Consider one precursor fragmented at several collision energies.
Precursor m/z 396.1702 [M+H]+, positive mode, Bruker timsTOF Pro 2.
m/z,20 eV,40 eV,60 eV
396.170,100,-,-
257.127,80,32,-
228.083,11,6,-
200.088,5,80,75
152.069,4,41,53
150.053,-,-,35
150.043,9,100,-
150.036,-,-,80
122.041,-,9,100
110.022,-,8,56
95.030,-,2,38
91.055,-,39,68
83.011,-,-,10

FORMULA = C20H21F4N3O
SMILES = O=C(Nc1ccc(F)cc1)C(NC1CCN(CC(F)(F)F)C1)c1ccccc1
